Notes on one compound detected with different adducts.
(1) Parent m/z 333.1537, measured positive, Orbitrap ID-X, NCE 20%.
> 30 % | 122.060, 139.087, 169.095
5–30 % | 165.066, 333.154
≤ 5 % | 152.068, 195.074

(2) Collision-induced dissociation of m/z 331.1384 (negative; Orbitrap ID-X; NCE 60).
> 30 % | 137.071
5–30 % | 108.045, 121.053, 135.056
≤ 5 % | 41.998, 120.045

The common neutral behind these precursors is 332.1464 from 333.1537 as [M+H]+, 332.1457 from 331.1384 as [M-H]-.
Formula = C14H19F3N4O2
Fragments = from the [M-H]- precursor, 137.071 C7H9N2O-, 135.056 C7H7N2O-, 108.045 C6H6NO-
Smiles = Cc1c[nH]c(=O)c(CNC(=O)NC2CCN(CC(F)(F)F)C2)c1
